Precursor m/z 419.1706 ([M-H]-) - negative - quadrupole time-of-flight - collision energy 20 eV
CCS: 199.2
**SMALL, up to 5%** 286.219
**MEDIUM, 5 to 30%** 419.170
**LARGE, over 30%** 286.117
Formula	C21H23F3N4O2
Fragments	286.117 C13H15F3N3O-
Smiles	O=C(CN1CCN(C(=O)NCc2ccccc2)CC1)Nc1ccccc1C(F)(F)F
